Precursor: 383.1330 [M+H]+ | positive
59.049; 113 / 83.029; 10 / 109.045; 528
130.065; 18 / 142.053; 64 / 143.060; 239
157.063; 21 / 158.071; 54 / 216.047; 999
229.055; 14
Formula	C20H19FN4OS
Fragments	109.045 C7H6F+; 59.049 C3H7O+
Diagnostic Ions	109.045 = fluorobenzyl
Smiles	COCCn1c(SCc2ccccc2F)nnc1-c1c[nH]c2ccccc12
Instrument	Orbitrap ID-X
Collision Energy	NCE 60
